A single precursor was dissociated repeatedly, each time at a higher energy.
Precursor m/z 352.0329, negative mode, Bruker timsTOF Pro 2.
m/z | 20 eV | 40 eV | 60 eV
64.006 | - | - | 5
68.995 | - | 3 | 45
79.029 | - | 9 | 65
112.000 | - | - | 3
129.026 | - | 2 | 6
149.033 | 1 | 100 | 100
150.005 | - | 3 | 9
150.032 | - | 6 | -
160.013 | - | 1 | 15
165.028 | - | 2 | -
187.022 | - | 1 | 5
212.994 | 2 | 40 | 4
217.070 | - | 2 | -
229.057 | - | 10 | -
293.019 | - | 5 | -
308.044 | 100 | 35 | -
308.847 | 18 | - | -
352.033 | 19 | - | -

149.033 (C5H4F3N2-) becomes the base peak at high energy, while 308.044 (C9H9F3N5O2S-) holds that role at low energy.
1. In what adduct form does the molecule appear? [M-H]-
2. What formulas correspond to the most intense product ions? 308.044 C9H9F3N5O2S-; 149.033 C5H4F3N2-; 79.029 C4H3N2-; 68.995 CF3-
3. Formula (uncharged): C10H10F3N5O4S
4. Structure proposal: N(c1cnn(C)c1C(=O)O)S(=O)(=O)c1cc(C(F)(F)F)nn1C
